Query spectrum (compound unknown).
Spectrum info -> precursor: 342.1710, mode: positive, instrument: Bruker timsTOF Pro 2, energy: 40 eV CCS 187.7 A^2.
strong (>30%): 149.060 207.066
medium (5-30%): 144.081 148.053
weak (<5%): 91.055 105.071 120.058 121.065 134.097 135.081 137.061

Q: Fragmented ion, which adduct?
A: [M+H]+
Q: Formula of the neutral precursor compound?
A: C20H23NO4
Q: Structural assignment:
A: C(=O)(O)COc1c(C)cc(C(=O)Nc2c(C)cccc2CC)cc1C
Q: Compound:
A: 2-{4-[(2-ethyl-6-methylphenyl)carbamoyl]-2,6-dimethylphenoxy}acetic acid
